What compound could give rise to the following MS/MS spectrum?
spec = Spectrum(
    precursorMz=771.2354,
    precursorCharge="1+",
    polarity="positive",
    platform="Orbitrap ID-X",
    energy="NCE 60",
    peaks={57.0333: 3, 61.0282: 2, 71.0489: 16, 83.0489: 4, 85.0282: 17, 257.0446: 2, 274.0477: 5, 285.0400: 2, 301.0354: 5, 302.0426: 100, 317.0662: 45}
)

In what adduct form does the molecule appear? [M+H]+
Molecule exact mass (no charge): 770.2269
Ion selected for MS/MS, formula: C34H43O20+
What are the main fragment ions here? 317.0662 C16H13O7+, 302.0426 C15H10O7+, 301.0354 C15H9O7+, 85.0282 C4H5O2+, 71.0489 C4H7O+
Which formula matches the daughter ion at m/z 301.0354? C15H9O7+
Which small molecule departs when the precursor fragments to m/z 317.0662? C18H30O13
Which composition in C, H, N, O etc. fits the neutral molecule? C34H42O20
Total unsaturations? 14
Which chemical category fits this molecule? Phenylpropanoids and polyketides > Flavonoids > Flavonoid glycosides
Which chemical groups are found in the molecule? phenol; alcohol; methoxy; glycoside; benzene ring
Translate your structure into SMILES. COc1c(O)cc2oc(-c3ccc(O)cc3)c(OC3OC(COC4OC(C)C(O)C(O)C4O)C(O)C(O)C3OC3OC(C)C(O)C(O)C3O)c(=O)c2c1O
